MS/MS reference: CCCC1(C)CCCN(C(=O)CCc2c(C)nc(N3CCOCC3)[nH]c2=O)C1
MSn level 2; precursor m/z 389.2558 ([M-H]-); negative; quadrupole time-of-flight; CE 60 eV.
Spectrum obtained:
137.035[17]
162.067[68] C8H8N3O-
176.083[59] C9H10N3O-
177.091[19]
188.082[51] C10H10N3O-
189.091[100]
190.099[19] C10H12N3O-
202.099[28] C11H12N3O-
204.078[37] C10H10N3O2-
215.072[30]
218.094[19] C11H12N3O2-
230.093[48] C12H12N3O2-
Ion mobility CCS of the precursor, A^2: 199.6
